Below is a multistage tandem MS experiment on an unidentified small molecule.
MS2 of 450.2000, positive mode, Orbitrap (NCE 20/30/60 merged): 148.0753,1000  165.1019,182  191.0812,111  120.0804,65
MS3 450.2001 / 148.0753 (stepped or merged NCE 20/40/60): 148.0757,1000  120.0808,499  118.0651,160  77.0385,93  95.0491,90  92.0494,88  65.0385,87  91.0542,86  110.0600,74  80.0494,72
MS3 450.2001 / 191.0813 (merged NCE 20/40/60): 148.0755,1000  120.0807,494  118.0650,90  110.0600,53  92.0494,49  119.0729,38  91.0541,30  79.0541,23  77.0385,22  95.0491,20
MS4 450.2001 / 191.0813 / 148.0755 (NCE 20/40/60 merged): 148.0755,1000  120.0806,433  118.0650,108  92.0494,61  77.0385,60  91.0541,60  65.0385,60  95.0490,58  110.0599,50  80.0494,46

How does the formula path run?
C23H27F3N3O3+, minus C14H17F3N2O2 gives C9H10NO+
C23H27F3N3O3+, minus C13H16F3NO gives C10H11N2O2+, minus CHNO gives C9H10NO+
What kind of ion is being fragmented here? [M+H]+. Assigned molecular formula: C23H26F3N3O3. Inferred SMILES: O=C(NCc1cc2c([nH]c1=O)CCC2)NC(c1cccc(C(F)(F)F)c1)C1CCOCC1.
